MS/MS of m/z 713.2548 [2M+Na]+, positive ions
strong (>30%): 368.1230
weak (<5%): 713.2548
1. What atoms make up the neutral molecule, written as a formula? C17H19N3O5
2. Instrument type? Bruker timsTOF Pro 2
3. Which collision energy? 20 eV
4. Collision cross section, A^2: 252.4
